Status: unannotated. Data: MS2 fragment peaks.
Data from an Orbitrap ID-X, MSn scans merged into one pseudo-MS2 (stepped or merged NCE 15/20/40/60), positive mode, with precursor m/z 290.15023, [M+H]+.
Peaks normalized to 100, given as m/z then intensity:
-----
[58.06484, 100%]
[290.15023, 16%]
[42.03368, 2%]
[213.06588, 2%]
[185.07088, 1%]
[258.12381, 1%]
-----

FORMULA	C15H19N3O3
SMILES	COC(=O)c1c(NC(=O)CN(C)C)c2ccccc2n1C
